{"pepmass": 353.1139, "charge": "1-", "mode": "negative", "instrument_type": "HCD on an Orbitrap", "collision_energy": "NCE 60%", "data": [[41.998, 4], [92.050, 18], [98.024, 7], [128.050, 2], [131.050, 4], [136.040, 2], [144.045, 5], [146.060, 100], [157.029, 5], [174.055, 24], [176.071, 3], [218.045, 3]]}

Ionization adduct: [M-H]-. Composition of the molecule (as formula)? C19H18N2O5. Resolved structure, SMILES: N1(c2cccc(OC)c2)CC(C(=O)Nc2cccc(C(=O)O)c2)CC1=O. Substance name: 3-({[1-(3-methoxyphenyl)-5-oxo-3-pyrrolidinyl]carbonyl}amino)benzoic acid.
